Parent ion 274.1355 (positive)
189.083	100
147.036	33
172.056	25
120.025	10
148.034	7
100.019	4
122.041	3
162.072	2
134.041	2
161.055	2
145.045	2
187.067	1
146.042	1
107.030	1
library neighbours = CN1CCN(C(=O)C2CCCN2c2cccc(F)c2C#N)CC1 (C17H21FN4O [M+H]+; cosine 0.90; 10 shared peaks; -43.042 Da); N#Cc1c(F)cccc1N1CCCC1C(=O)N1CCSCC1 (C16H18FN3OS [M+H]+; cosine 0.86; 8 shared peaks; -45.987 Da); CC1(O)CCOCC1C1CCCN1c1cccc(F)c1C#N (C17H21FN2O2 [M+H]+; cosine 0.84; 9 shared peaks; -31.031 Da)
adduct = [M+H]+
formula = C15H16FN3O
fragments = 189.083 C11H10FN2+, 172.056 C11H7FN+, 147.036 C8H4FN2+
groups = amide, aniline nitrogen, nitrile, benzene ring, pyrrolidine, aryl fluoride
smiles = C1CC1NC(=O)C1CCCN1c1ccc(F)cc1C#N
instrument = Bruker timsTOF Pro 2
collision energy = stepped 20/40/60 eV
ccs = 163.0
